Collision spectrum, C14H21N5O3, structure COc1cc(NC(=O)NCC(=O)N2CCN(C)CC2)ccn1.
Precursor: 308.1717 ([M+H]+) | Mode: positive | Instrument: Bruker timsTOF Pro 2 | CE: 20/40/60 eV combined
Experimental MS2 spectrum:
91.030: 4, 101.108: 10, 108.032: 5, 119.024: 25, 136.028: 7, 151.051: 100
158.129: 36
